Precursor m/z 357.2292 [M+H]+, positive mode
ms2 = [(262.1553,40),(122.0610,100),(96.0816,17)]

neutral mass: 356.2212
formula: C20H28N4O2
fragments: 262.1553 C14H20N3O2+, 122.0610 C7H8NO+, 96.0816 C6H10N+
smiles: Cc1ccn(C)c1C(=O)NC1CCC(NC(=O)c2c(C)ccn2C)CC1
name: N-[4-(1,3-dimethyl-1H-pyrrole-2-amido)cyclohexyl]-1,3-dimethyl-1H-pyrrole-2-carboxamide
instrument: Bruker timsTOF Pro 2
collision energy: 20 eV
ccs: 187.8
